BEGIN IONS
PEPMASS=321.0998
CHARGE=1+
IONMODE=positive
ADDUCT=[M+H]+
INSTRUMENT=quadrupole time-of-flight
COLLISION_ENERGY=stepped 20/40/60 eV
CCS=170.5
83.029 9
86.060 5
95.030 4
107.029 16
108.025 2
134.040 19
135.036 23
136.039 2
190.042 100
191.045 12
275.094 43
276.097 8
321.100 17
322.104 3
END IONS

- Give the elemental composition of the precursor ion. C14H14FN4O4+
- Which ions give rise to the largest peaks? 275.094 C13H12FN4O2+, 190.042 C9H5FN3O+, 95.030 C6H4F+, 86.060 C4H8NO+
- Write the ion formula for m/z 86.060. C4H8NO+
- Which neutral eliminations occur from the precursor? CH2O2 (formic acid (or H2O + CO)) to 275.094
- From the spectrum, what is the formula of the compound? C14H13FN4O4
- In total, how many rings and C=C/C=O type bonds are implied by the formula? 10
- What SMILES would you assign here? O=C(O)C1CN(C(=O)c2cnn(-c3ccc(F)cc3)n2)CCO1
